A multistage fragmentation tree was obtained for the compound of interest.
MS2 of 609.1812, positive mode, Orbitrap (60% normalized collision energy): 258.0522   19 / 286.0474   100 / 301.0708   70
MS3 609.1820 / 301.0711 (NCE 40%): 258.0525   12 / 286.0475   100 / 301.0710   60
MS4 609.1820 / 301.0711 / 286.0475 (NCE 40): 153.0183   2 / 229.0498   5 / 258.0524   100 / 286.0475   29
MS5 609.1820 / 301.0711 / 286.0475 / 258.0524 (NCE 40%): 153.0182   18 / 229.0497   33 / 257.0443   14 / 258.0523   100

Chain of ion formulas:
C28H33O15+, minus C12H20O9 gives C16H13O6+, minus CH3 gives C15H10O6+, minus CO gives C14H10O5+
Question: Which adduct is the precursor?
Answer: [M+H]+
Question: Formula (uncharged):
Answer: C28H32O15
Question: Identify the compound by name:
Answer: 7-O-[alpha-L-rhamnosyl-(1->2)-beta-D-glucosyl]chrysoeriol
Question: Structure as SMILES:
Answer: O(C1OC(C)C(O)C(O)C1O)C1C(Oc2cc(O)c3c(=O)cc(-c4ccc(O)c(OC)c4)oc3c2)OC(CO)C(O)C1O
